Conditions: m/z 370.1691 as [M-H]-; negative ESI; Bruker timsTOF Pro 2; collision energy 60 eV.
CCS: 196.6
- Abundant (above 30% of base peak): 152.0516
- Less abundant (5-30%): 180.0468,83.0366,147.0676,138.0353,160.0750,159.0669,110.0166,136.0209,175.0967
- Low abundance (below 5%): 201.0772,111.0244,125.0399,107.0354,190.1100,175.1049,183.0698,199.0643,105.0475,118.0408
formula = C19H22FN5O2
fragments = 201.0772 C10H9N4O-; 180.0468 C9H7FNO2-; 160.0750 C10H10NO-; 159.0669 C8H7N4-; 152.0516 C8H7FNO-; 147.0676 C7H7N4-
groups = amide, methoxy, benzene ring, pyrimidine, aryl fluoride
smiles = COc1ccc(C(C)NC(=O)CCc2c(C)nc3ncnn3c2C)cc1F
